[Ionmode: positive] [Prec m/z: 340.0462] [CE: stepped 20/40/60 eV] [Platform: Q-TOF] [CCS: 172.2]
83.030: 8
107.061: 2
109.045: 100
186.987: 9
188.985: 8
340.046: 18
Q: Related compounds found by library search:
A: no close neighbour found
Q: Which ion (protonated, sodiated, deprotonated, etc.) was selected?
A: [M+H]+
Q: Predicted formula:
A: C14H15BrFN3O
Q: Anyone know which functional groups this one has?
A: amide, benzene ring, pyrazole, aryl fluoride, aryl bromide
Q: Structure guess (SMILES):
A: Cc1nn(CC(=O)NCc2ccccc2F)c(C)c1Br
